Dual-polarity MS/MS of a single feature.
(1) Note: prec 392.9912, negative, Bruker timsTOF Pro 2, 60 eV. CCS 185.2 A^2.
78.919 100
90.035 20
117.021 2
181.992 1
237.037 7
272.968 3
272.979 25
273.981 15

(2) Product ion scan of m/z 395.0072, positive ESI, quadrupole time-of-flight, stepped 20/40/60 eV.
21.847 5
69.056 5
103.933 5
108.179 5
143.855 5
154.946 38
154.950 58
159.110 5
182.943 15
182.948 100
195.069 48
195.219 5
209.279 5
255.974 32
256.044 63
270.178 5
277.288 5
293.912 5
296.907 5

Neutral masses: 393.9985 from 392.9912 as [M-H]-, 393.9999 from 395.0072 as [M+H]+.
FORMULA: C16H15BrN2O3S
FRAGMENTS: from the [M+H]+ precursor, 255.974 C13H7BrN+; 195.069 C13H9NO+; 182.943 C7H4BrO+; 154.950 C6H4Br+
SMILES: O=C(Nc1cccc(S(=O)(=O)NC2CC2)c1)c1cccc(Br)c1
